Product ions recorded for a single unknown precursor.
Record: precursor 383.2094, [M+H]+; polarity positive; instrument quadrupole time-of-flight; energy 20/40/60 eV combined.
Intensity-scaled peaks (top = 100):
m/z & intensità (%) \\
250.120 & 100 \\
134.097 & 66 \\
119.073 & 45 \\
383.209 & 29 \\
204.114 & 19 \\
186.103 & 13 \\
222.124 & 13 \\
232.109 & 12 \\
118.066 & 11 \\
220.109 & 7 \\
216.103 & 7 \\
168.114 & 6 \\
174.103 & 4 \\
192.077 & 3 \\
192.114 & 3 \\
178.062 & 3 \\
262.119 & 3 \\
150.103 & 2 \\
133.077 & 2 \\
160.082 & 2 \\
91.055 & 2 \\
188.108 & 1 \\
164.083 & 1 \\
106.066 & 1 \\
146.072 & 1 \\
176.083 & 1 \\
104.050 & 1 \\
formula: C21H26N4O3
smiles: CCc1ccccc1N1CC(C(=O)Nc2cc(C3CCOCC3)[nH]n2)CC1=O
